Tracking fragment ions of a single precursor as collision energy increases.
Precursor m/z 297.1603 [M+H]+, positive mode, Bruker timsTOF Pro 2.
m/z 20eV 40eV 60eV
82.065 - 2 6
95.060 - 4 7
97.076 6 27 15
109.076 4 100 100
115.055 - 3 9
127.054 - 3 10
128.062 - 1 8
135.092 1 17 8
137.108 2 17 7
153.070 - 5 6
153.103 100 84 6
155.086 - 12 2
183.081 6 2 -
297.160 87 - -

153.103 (C8H13N2O+) rules the low-energy spectrum, and 109.076 (C6H9N2+) rules the high-energy one.
Fragment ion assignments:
155.086 C12H11+, 153.103 C8H13N2O+, 137.108 C8H13N2+, 135.092 C8H11N2+, 127.054 C10H7+, 109.076 C6H9N2+, 97.076 C5H9N2+
Molecular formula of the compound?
C18H20N2O2
Write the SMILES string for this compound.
Cc1cc(C)n(CC(O)COc2cccc3ccccc23)n1
